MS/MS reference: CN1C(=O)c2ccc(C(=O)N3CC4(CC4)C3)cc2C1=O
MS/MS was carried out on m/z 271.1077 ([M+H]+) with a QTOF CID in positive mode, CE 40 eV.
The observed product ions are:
Tall [> 30 %]	103.018
Medium [5–30 %]	75.023 160.040 188.036
Short [≤ 5 %]	74.015
Collision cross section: 166.8
